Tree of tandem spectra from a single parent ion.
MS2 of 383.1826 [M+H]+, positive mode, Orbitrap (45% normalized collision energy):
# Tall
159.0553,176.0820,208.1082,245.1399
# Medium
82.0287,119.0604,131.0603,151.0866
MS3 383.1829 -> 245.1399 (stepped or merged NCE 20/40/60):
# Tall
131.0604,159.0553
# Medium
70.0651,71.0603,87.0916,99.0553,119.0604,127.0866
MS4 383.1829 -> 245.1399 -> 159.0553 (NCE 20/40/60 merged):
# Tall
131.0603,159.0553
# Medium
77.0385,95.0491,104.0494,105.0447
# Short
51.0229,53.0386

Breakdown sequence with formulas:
C19H23N6O3+ -(C6H6N2O2)-> C13H17N4O+ -(C4H10N2)-> C9H7N2O+
FORMULA	C19H22N6O3
SMILES	Cn1c(N2CCC(NC(=O)Cn3cnc4ccccc43)C2)cc(=O)n(C)c1=O
